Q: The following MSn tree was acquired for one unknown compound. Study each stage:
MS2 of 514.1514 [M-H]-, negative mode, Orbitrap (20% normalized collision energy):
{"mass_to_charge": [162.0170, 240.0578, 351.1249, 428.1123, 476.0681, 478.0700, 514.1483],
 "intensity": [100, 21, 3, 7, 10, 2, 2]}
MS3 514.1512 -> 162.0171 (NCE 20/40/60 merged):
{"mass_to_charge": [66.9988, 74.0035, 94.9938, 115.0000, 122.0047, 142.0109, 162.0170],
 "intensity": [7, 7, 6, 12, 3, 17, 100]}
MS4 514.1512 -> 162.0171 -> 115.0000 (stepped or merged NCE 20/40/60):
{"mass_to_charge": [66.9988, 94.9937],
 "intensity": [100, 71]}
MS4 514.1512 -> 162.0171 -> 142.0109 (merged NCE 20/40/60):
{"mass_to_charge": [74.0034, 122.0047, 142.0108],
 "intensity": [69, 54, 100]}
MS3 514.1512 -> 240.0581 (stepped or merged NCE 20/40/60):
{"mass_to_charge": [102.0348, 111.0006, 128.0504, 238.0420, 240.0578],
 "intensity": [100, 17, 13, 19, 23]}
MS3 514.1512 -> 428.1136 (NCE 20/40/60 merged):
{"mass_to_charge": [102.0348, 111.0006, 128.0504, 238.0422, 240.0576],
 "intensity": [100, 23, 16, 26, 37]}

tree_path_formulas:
C27H24ClF3N3O2- -(C21H21ClN2O)-> C6H3F3NO- -(CH2FN)-> C5HF2O-
C27H24ClF3N3O2- -(C21H21ClN2O)-> C6H3F3NO- -(FH)-> C6H2F2NO-
formula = C27H25ClF3N3O2
class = Phenylpropanoids and polyketides > Stilbenes
smiles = N#Cc1cccc(C(Cc2ccc(Cl)cc2)C(C)NC(=O)C(C)(C)Oc2ccc(C(F)(F)F)cn2)c1
